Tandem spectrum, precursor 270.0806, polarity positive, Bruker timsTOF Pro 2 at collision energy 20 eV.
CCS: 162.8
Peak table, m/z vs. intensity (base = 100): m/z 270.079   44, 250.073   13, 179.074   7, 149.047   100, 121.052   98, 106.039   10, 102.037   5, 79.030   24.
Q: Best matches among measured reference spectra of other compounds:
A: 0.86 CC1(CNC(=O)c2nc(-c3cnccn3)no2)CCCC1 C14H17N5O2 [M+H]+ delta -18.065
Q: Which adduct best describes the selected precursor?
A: [M+H]+
Q: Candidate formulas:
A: C10H9F2N5O2 (+3.3 ppm), C9H14ClF2N3O2 (-3.5 ppm), C7H16ClN5O2S (+7.4 ppm), C13H8FN5O (+7.6 ppm); 23 CHNOPSFCl formulas within 10 ppm
Q: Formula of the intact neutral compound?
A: C10H9F2N5O2
Q: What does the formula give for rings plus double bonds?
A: 8
Q: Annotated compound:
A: N-(2,2-difluoropropyl)-3-(pyrazin-2-yl)-1,2,4-oxadiazole-5-carboxamide
Q: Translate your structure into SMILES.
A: CC(F)(F)CNC(=O)c1nc(-c2cnccn2)no1
